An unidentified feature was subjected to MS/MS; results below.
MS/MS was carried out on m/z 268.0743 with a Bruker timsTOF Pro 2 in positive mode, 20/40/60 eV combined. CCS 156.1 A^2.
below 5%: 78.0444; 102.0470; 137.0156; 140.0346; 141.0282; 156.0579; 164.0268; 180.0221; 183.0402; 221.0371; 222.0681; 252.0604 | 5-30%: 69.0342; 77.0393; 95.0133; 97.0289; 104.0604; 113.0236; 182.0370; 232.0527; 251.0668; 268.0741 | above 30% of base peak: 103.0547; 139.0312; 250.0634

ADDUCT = [M+H]+
PRECURSOR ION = C13H15ClNO3+
DIAGNOSTIC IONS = 77.0393 = phenyl
FORMULA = C13H14ClNO3
SMILES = O=C(O)C1(C(=O)NCCc2ccccc2Cl)CC1
